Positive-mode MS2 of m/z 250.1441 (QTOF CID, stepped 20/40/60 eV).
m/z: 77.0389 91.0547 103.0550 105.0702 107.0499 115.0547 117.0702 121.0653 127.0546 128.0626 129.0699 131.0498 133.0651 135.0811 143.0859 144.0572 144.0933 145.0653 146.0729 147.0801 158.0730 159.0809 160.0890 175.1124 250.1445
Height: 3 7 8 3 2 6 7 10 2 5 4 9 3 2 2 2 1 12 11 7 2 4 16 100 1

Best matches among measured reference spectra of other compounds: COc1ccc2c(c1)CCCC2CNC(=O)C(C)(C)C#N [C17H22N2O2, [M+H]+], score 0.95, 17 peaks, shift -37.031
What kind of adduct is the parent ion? [M+H]+
Calc. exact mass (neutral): 249.1365
Which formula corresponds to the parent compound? C14H19NO3
Assign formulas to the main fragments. 175.1124 C12H15O+; 160.0890 C11H12O+; 145.0653 C10H9O+
Enter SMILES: COc1ccc2c(c1)CCCC2CNC(=O)CO
